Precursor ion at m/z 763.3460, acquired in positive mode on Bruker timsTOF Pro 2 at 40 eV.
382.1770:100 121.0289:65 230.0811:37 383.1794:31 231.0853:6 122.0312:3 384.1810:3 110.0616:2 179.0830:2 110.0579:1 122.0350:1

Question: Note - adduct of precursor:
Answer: [2M+H]+
Question: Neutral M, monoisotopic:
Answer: 381.1689
Question: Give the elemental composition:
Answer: C21H23N3O4
Question: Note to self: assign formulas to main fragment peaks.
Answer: 382.1770 C21H24N3O4+, 230.0811 C13H12NO3+, 121.0289 C7H5O2+
Question: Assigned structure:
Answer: Cc1cc(C2CCCN2C(=O)c2ccc(OCc3c(C)noc3C)cc2)no1
